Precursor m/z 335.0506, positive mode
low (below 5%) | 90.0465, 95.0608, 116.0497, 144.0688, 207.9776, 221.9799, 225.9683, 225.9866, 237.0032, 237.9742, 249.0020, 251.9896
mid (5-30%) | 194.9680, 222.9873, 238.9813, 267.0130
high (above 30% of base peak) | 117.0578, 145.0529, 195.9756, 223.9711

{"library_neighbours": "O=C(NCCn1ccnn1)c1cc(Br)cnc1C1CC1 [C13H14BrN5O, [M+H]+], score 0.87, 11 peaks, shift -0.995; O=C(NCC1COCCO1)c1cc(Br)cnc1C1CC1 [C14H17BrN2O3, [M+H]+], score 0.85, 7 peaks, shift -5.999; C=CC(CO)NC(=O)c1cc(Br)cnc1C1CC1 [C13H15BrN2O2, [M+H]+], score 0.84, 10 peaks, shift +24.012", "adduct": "[M+H]+", "formula": "C14H15BrN4O", "fragments": "223.9711 C9H7BrNO+, 195.9756 C8H7BrN+, 117.0578 C8H7N+", "smiles": "O=C(NCCn1cccn1)c1cc(Br)cnc1C1CC1", "instrument": "Bruker timsTOF Pro 2", "collision_energy": "40 eV", "ccs": "171.2"}
